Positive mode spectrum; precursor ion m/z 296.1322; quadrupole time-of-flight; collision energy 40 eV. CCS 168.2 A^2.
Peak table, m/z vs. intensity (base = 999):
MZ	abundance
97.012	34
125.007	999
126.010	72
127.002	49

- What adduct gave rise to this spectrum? [M+H]+
- Best-fit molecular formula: C15H21NO3S
- Give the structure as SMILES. CCOC(=O)CCN(CC1CC1)C(=O)c1ccc(C)s1
- Name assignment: ethyl 3-[N-(cyclopropylmethyl)-1-(5-methylthiophen-2-yl)formamido]propanoate
